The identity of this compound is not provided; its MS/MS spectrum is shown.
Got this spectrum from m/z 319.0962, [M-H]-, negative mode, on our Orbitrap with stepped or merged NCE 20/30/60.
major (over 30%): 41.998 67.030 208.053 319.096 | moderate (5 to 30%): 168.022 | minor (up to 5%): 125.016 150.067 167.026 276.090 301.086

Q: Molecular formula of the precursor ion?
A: C15H16ClN4O2-
Q: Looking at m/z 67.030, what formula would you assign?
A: C3H3N2-
Q: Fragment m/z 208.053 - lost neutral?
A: C4H5N3O
Q: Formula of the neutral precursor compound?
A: C15H17ClN4O2
Q: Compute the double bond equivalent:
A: 9
Q: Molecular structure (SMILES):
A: Cc1cc(C(=O)NC(C)(Cn2cccn2)C(N)=O)ccc1Cl
